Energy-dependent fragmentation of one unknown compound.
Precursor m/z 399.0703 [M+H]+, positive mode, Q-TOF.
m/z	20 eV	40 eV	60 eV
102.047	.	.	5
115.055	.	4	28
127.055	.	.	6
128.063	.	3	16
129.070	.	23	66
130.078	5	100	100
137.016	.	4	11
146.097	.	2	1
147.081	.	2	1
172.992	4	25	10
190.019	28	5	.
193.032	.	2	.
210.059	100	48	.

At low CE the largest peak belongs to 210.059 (C10H12NO2S+); by high CE, 130.078 (C10H10+) is largest.
Annotated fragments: 210.059 C10H12NO2S+, 190.019 C8H10Cl2N+, 172.992 C8H7Cl2+, 137.016 C8H6Cl+, 130.078 C10H10+, 129.070 C10H9+, 128.063 C10H8+, 115.055 C9H7+. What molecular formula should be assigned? C18H20Cl2N2O2S. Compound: 8-{[2-(3,5-dichlorophenyl)ethyl]amino}-5,6,7,8-tetrahydronaphthalene-2-sulfonamide. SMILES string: NS(=O)(=O)c1ccc2c(c1)C(NCCc1cc(Cl)cc(Cl)c1)CCC2.
